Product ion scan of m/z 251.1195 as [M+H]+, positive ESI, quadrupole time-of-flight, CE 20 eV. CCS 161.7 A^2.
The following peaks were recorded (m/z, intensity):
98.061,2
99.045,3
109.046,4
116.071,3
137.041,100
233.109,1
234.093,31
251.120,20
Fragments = 234.093 C13H13FNO2+; 137.041 C8H6FO+; 109.046 C7H6F+
Neutral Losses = H3N (ammonia) to 234.093
Diagnostic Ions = 109.046 = fluorobenzyl
Formula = C13H15FN2O2
Rdbe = 7
Groups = amide; lactam; benzene ring; aryl fluoride
Smiles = Cc1cc(C(=O)NC2CCC(=O)NC2)ccc1F
